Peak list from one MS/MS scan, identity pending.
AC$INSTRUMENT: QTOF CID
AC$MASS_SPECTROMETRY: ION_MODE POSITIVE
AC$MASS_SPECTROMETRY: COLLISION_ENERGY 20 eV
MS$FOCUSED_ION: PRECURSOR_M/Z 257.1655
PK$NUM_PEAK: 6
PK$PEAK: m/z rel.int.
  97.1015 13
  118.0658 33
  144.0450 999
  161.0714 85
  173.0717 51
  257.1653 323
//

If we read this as [M+H]+, the neutral should be 257.1655 - 1.0073 = 256.1582 Da.
Candidates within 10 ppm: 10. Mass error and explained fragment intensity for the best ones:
C8H22ClFN6 +1.5 ppm, 89%
C16H20N2O +2.6 ppm, 100%
C6H18F2N8O +4.1 ppm, 7%
C6H21FN8S -4.6 ppm, 3%
C9H17FN8 +8.6 ppm, 4%
Of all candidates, C16H20N2O explains the product ions best (+2.6 ppm, RDBE 8).
My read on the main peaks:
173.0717 C10H9N2O+, loss of C6H12
161.0714 C9H9N2O+, loss of C7H12
144.0450 C9H6NO+, loss of C7H15N
118.0658 C8H8N+, loss of C8H13NO
These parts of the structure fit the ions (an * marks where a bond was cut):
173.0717 *CNC(=O)c1cccc2[nH]ccc12
161.0714 *NC(=O)c1cccc2[nH]ccc12
144.0450 *C(=O)c1cccc2[nH]ccc12
118.0658 *c1cccc2[nH]ccc12
What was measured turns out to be CC(C)(CNC(=O)c1cccc2[nH]ccc12)C1CC1, i.e. C16H20N2O.
